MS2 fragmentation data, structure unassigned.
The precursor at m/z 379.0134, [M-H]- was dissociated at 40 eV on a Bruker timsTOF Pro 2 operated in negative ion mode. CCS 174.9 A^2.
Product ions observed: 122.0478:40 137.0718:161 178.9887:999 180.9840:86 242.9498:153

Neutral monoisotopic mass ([M-H]-): 379.0134 + 1.0073 = 380.0207 Da
202 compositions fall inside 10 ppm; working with C14H12ClF3N2O3S (-0.7 ppm; RDBE 8).
Key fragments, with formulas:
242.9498 C7H3ClF3O2S-, loss of C7H8N2O
178.9887 C7H3ClF3-, loss of C7H8N2O3S
137.0718 C7H9N2O-, loss of C7H2ClF3O2S
122.0478 C6H6N2O-, loss of C8H5ClF3O2S
Possible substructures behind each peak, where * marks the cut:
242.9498 *S(=O)(=O)c1cc(C(F)(F)F)ccc1Cl
178.9887 *c1cc(C(F)(F)F)ccc1Cl
137.0718 *Nc1c(C)ccn(C)c1=O
The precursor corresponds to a C14H12ClF3N2O3S species with structure FC(F)(F)c1ccc(Cl)c(S(=O)(=O)Nc2c(C)ccn(C)c2=O)c1.
